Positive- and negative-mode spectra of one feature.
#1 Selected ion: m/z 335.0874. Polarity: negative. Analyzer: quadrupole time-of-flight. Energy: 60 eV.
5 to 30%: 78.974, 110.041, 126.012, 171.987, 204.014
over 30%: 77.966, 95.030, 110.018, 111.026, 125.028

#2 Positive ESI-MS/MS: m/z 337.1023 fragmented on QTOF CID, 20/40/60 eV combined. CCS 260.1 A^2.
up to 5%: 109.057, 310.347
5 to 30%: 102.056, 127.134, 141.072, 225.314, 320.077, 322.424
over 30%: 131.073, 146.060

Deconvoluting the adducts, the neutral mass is 336.0947 from 335.0874 as [M-H]-, 336.0950 from 337.1023 as [M+H]+.
Which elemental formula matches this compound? C16H17FN2O3S
Annotate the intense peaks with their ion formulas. from the [M-H]- precursor, 171.987 C6H3FNO2S-, 111.026 C6H4FO-, 110.018 C6H3FO-, 95.030 C6H4F-, 77.966 NO2S-
Q: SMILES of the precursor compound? COc1cc(F)ccc1S(=O)(=O)NC1Cc2ccccc2C1N
